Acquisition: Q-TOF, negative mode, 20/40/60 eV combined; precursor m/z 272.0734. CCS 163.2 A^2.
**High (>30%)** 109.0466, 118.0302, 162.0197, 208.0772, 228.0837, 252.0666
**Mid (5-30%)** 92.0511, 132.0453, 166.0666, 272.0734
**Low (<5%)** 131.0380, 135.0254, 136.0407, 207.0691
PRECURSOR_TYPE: [M-H]-. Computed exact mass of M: 273.0801. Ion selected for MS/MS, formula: C15H11FNO3-. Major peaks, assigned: 252.0666 C15H10NO3-, 228.0837 C14H11FNO-, 208.0772 C14H10NO-. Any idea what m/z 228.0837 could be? C14H11FNO-. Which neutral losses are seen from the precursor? FH (hydrogen fluoride) to 252.0666; CO2 (carbon dioxide) to 228.0837. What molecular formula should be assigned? C15H12FNO3. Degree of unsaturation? 10. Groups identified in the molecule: carboxylic acid, amide, benzene ring, aryl fluoride. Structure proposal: C(C(=O)Nc1ccc(C(=O)O)cc1)c1ccccc1F.
